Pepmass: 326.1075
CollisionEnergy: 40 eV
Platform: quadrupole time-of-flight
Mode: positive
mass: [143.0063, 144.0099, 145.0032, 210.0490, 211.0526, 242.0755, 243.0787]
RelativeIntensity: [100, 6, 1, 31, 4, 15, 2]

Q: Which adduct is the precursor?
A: [M+H]+
Q: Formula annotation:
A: C15H17ClFN3O2
Q: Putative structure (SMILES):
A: COC1CC(c2nc(C)no2)N(Cc2c(F)cccc2Cl)C1
Q: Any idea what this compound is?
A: 5-[(2R,4R)-1-[(2-chloro-6-fluorophenyl)methyl]-4-methoxypyrrolidin-2-yl]-3-methyl-1,2,4-oxadiazole
